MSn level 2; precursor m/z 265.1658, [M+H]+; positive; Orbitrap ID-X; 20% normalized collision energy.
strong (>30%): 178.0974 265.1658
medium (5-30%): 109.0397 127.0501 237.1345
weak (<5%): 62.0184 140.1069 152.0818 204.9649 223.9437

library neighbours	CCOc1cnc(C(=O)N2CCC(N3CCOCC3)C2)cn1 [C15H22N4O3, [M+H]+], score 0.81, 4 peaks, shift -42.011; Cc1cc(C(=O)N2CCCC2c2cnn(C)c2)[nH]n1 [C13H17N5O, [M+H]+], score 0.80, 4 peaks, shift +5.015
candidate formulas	C13H20N4O2 (-0.4 ppm), C13H28OS2 (+1.4 ppm), C8H21ClN8 (+2.9 ppm), C12H24O6 (+4.7 ppm), C10H21FN4O3 (-4.7 ppm)
formula	C13H20N4O2
precursor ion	C13H21N4O2+
neutral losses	C2H4 (ethylene) to 237.1345; C4H9NO (morpholine) to 178.0974
rdbe	6
groups	amide, tertiary amine, morpholine, pyrrolidine, pyrazole
smiles	Cn1ccc(C(=O)N2CCC(N3CCOCC3)C2)n1
